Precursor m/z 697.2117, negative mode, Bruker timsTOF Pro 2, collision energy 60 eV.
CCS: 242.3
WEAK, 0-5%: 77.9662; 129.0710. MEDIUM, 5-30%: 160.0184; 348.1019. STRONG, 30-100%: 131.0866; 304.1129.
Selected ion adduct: [2M-H]-
Top-ranked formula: C16H19N3O4S
Which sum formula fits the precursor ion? C32H37N6O8S2-
Annotate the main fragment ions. 160.0184 C4H6N3O2S-; 131.0866 C10H11-
How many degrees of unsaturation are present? 9
Groups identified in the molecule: carboxylic acid, sulfonamide, benzene ring, pyrrolidine, pyrazole
2D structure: Cc1cccc(C2CN(S(=O)(=O)c3cnn(C)c3)CC2C(=O)O)c1
